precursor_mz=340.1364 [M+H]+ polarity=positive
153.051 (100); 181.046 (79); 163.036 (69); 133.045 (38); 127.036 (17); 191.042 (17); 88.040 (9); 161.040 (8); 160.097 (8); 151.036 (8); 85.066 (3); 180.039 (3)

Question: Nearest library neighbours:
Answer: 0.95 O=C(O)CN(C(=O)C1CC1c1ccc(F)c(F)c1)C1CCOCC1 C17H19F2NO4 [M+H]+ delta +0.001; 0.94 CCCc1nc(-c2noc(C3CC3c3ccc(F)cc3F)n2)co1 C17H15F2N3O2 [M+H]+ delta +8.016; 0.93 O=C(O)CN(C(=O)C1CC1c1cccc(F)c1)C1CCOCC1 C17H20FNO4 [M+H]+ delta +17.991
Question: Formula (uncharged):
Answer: C17H19F2NO4
Question: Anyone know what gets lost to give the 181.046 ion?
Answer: C7H13NO3
Question: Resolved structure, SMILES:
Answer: O=C(O)CN(C(=O)C1CC1c1ccc(F)cc1F)C1CCOCC1
Question: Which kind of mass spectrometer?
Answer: Bruker timsTOF Pro 2
Question: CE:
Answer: 40 eV
Question: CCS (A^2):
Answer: 175.8
